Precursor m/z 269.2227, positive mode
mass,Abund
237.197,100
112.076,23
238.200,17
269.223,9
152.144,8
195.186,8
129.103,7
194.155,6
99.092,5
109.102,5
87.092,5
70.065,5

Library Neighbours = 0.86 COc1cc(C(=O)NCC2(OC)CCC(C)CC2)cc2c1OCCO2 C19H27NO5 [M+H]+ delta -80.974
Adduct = [M+H]+
Candidate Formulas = C15H28N2O2 (+1.3 ppm), C8H25FN8O (+7.0 ppm)
Formula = C15H28N2O2
Precursor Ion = C15H29N2O2+
Fragments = 237.197 C14H25N2O+, 195.186 C12H23N2+, 152.144 C10H18N+, 129.103 C6H13N2O+, 112.076 C6H10NO+
Smiles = COC1(CN2CCN(C(C)=O)CC2)CCCCCC1
Instrument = Bruker timsTOF Pro 2
Collision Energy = stepped 20/40/60 eV
Ccs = 167.0
